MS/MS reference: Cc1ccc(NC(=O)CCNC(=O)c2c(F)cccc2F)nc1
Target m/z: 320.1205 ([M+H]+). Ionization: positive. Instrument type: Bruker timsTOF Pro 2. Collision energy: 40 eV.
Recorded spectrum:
#ProductMz,Abundance %
92.050,26
109.076,58
121.076,4
141.015,100
145.077,33
158.042,25
163.087,17
170.042,4
